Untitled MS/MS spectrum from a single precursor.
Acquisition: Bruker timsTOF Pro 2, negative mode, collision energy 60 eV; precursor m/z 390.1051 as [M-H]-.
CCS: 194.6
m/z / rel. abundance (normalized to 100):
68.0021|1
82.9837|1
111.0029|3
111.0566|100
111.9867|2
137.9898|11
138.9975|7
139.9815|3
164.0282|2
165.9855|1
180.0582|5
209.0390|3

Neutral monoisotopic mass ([M-H]-): 390.1051 + 1.0073 = 391.1124 Da
Formula: C19H22ClN3O2S, +0.6 ppm, RDBE 10 (one of 141 candidates at 10 ppm).
Assign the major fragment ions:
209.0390 C9H9N2O2S-, loss of C10H12ClN
180.0582 C10H11ClN-, loss of C9H10N2O2S
138.9975 C5H3N2OS-, loss of C14H18ClNO
111.0029 C4H3N2S-, loss of C15H18ClNO2
The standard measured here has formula C19H22ClN3O2S and structure CC(C)C(=O)Nc1nc(CC(=O)N2CC(C)(C)c3c(Cl)cccc32)cs1.
